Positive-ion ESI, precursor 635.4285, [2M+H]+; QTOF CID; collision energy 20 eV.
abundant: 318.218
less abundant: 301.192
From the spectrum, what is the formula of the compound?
C18H27N3O2
Report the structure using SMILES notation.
COc1cccc2c1CCC2(N)C(=O)NCCC1CCNCC1
